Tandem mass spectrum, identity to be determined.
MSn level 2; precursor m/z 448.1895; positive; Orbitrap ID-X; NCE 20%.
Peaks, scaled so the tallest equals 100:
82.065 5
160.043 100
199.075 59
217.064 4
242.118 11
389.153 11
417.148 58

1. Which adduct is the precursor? [M+H]+
2. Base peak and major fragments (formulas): 417.148 C21H25N2O5S+, 389.153 C20H25N2O4S+, 242.118 C15H16NO2+, 217.064 C8H13N2O3S+, 199.075 C13H11O2+, 160.043 C6H10NO2S+, 82.065 C5H8N+
3. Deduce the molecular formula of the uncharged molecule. C22H29N3O5S
4. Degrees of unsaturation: 10
5. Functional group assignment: amide; sulfonamide; benzene ring; pyrrolidine; furan
6. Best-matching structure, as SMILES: O=C(c1ccc(-c2ccc(CC)cc2)o1)N(CC(=O)NC)CC1CCN(S(C)(=O)=O)C1
